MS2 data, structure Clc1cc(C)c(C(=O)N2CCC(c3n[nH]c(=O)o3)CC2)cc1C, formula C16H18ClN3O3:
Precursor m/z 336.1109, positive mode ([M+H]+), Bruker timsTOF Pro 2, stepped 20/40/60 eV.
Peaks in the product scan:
mz=77.0394 int=0.05 [C6H5+]
mz=103.0549 int=0.16 [C8H7+]
mz=139.0315 int=0.27 [C8H8Cl+]
mz=167.0267 int=1.00 [C9H8ClO+]
mz=336.1078 int=0.09 [C16H19ClN3O3+]
